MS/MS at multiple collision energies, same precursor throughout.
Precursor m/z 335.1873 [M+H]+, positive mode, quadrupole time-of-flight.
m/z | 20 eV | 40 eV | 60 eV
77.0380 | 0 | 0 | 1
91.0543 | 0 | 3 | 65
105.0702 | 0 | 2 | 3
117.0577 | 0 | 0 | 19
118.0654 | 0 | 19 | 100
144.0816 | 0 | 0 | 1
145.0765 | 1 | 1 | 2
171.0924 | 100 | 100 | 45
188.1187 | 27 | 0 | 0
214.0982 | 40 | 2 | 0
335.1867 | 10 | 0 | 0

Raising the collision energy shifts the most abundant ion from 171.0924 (C11H11N2+) to 118.0654 (C8H8N+).
Fragments: 214.0982 C12H12N3O+; 188.1187 C11H14N3+; 171.0924 C11H11N2+; 118.0654 C8H8N+; 91.0543 C7H7+
Formula: C20H22N4O
Smiles: CC(NC(=O)NCCc1ccccc1)c1nc(-c2ccccc2)c[nH]1
